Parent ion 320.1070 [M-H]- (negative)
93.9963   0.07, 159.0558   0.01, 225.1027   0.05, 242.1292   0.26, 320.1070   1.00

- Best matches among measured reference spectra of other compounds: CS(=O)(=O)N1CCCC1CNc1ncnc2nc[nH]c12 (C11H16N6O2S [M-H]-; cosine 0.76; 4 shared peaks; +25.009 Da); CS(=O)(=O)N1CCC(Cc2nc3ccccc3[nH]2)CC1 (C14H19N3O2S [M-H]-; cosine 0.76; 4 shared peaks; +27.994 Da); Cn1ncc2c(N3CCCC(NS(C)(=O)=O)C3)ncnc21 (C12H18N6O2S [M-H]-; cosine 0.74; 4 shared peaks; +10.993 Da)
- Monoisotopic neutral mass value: 321.1147
- Candidate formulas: C18H15F4N (+0.7 ppm), C13H21F2N3S2 (-0.7 ppm), C15H19N3O3S (-1.4 ppm), C9H22Cl2FN5O2 (+2.5 ppm); 28 CHNOPSFCl formulas within 5 ppm
- Molecular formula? C15H19N3O3S
- Formula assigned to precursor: C15H18N3O3S-
- Functional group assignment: amide; sulfonamide; benzene ring; indole; piperidine
- Structure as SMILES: CS(=O)(=O)N1CCCC(NC(=O)c2cc3ccccc3[nH]2)C1
- Which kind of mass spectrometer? Orbitrap ID-X
- Collision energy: 20% (normalized)
